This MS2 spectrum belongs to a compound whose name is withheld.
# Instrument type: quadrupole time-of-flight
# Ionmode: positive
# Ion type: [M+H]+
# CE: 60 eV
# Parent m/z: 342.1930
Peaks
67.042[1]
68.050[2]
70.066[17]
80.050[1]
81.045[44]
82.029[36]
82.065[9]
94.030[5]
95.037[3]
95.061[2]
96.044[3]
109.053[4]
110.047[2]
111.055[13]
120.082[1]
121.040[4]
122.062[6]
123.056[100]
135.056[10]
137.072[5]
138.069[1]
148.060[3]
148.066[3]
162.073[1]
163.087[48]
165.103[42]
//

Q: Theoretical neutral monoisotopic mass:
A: 341.1852
Q: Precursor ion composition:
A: C18H24N5O2+
Q: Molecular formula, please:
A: C18H23N5O2
Q: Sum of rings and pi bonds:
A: 10
Q: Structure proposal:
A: O=C(Cn1cccn1)N1CCC(Oc2cccnc2N2CCCC2)C1
